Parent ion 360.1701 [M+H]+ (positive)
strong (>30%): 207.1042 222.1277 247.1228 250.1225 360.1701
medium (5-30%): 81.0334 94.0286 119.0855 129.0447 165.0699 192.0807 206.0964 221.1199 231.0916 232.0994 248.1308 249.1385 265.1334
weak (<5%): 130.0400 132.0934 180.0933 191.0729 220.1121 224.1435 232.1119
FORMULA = C22H21N3O2
FRAGMENTS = 250.1225 C17H16NO+, 247.1228 C17H15N2+, 222.1277 C16H16N+
SMILES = Cc1cc2c(cc1C)CN(c1cccc(C(=O)NN=Cc3ccco3)c1)C2
INSTRUMENT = Orbitrap ID-X, MSn scans merged into one pseudo-MS2
COLLISION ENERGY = NCE 20/30/40/60 merged
